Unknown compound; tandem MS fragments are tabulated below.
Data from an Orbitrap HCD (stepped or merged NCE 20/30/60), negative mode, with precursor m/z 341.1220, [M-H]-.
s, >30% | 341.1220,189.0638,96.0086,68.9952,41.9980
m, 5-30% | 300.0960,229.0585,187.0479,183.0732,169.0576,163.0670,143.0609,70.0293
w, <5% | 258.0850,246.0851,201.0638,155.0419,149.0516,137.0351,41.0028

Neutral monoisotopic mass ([M-H]-): 341.1220 + 1.0073 = 342.1293 Da
The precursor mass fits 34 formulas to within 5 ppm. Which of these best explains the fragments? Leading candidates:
C12H18N6O6 +1.4 ppm, 77%
C15H17F3N4O2 -3.2 ppm, 100%
C10H23N4O7P -3.4 ppm, 72%
Fragment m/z 68.9952 (CF3-) is derivable from C15H17F3N4O2 only; C12H18N6O6 lacks the atoms for it.
best_formula=C15H17F3N4O2 ppm_error=-3.2 rdbe=8
Major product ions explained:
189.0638 C8H8F3N2-, loss of C7H8N2O2
169.0576 C8H7F2N2-, loss of C7H9FN2O2
143.0609 C9H7N2-, loss of C6H9F3N2O2
68.9952 CF3-, loss of C14H16N4O2
41.9980 CNO-, loss of C14H16F3N3O; cyanate
Fragments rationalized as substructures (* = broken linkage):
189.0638 *n1nc(C(F)(F)F)c2c1CCCC2
68.9952 *C(F)(F)F
Match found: C15H17F3N4O2 / Cc1cc(CNC(=O)Cn2nc(C(F)(F)F)c3c2CCCC3)on1
